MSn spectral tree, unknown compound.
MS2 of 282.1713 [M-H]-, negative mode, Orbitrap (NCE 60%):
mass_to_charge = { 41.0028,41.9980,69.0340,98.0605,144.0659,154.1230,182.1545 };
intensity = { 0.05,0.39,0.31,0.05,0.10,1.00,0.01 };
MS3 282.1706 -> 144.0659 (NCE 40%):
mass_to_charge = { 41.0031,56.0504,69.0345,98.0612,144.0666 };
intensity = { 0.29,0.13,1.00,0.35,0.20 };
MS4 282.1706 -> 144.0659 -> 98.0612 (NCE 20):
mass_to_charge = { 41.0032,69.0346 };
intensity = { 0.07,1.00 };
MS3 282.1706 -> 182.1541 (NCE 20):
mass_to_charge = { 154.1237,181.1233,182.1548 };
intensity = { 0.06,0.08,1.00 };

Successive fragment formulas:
C15H24NO4- -(C9H14O)-> C6H10NO3- -(CH2O2)-> C5H8NO-
C15H24NO4- -(C4H4O3)-> C11H20NO-
Q: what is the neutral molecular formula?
C15H25NO4
Structure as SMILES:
O=C(CC1CCCCCC1)N1CCC(O)(C(=O)O)CC1
Known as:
1-(2-cycloheptylacetyl)-4-hydroxypiperidine-4-carboxylic acid
